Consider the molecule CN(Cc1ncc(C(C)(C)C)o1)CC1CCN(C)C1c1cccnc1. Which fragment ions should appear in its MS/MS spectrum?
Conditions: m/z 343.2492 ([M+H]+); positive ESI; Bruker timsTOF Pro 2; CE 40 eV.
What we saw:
mz <- c(79.055, 83.074, 94.066, 96.082, 117.057, 130.066, 132.081, 138.092, 173.108, 175.124, 181.134)
ab <- c(0.03, 0.03, 0.05, 0.61, 0.02, 0.08, 0.12, 1.00, 0.11, 0.08, 0.12)
ion <- c("C6H7+", "C5H9N+", "C6H8N+", "C6H10N+", "C8H7N+", "C9H8N+", "C9H10N+", "C8H12NO+", "C11H13N2+", "C11H15N2+", "C10H17N2O+")
Collision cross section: 190.1
